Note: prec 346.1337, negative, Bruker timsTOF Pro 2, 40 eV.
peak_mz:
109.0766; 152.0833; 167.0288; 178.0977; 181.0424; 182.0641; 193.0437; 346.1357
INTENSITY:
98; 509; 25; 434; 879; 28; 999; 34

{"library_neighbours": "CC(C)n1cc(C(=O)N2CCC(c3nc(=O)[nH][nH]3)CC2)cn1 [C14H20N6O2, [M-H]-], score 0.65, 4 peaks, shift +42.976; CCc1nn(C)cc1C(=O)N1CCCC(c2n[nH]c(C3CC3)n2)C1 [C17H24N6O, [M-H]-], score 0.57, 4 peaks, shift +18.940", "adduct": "[M-H]-", "formula": "C18H22ClN3O2", "precursor_ion": "C18H21ClN3O2-", "smiles": "Oc1cc(Cl)c(C)cc1C1CCN(C(=O)c2cn(C)nc2CC)C1"}
